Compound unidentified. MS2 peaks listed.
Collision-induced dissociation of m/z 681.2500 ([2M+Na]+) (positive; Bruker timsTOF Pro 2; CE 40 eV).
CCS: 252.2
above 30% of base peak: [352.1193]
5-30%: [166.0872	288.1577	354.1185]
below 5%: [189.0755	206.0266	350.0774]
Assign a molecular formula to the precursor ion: C30H46N2NaO10S2+
Assigned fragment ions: 352.1193 C15H23NNaO5S+; 166.0872 C9H12NO2+
What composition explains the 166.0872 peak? C9H12NO2+
Based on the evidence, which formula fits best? C15H23NO5S
Elucidated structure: COC(CS(=O)(=O)Nc1cc(OC)c(OC)cc1C)C1CC1
What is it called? 2-cyclopropyl-N-(4,5-dimethoxy-2-methylphenyl)-2-methoxyethane-1-sulfonamide
